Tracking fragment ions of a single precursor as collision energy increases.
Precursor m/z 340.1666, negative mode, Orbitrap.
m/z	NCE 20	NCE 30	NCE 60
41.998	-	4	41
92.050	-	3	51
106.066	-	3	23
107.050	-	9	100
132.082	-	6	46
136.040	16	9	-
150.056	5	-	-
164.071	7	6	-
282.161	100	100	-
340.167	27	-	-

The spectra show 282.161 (C17H20N3O-) as the strongest signal at low energy, with 107.050 (C7H7O-) taking its place at high energy.
{"adduct": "[M-H]-", "fragments": "282.161 C17H20N3O-; 132.082 C9H10N-; 107.050 C7H7O-; 106.066 C7H8N-; 92.050 C6H6N-; 41.998 CNO-", "formula": "C19H23N3O3", "smiles": "Cc1cccc(OCC(=O)NCCCNC(=O)c2ccc(C)nc2)c1"}
